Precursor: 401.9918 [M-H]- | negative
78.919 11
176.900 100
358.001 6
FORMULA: C17H14BrN3O2S
PRECURSOR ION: C17H13BrN3O2S-
FRAGMENTS: 358.001 C16H13BrN3S-, 176.900 C2BrN3S-, 78.919 Br-
CLASS: Triazoles
SMILES: C(=O)(O)CSc1nnc(Br)n1-c1ccc(C2CC2)c2ccccc12
NAME: Lesinurad
INSTRUMENT: Orbitrap ID-X
COLLISION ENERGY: NCE 20
